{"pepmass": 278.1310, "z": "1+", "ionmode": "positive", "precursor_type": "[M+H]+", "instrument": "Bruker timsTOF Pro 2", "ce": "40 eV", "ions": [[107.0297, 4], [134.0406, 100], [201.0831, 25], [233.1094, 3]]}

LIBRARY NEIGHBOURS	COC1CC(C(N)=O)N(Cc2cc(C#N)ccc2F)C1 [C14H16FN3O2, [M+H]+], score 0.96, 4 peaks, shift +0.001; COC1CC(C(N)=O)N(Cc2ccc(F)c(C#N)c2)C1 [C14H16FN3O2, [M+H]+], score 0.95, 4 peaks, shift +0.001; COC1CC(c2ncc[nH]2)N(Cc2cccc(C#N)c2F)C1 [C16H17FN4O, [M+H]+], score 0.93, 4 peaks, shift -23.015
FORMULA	C14H16FN3O2
FRAGMENTS	233.1094 C13H14FN2O+, 201.0831 C12H10FN2+, 134.0406 C8H5FN+, 107.0297 C7H4F+
SMILES	COC1CC(C(N)=O)N(Cc2ccc(C#N)cc2F)C1
